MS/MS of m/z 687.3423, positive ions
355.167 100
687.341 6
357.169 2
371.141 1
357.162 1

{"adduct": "[2M+Na]+", "formula": "C15H28N2O4S", "instrument": "Bruker timsTOF Pro 2", "collision_energy": "20 eV", "ccs": "258.0"}
